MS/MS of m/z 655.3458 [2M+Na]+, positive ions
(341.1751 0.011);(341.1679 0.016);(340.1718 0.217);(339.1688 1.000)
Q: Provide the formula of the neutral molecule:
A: C18H24N2O3
Q: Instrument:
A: Bruker timsTOF Pro 2
Q: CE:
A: stepped 20/40/60 eV
Q: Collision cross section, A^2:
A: 253.9
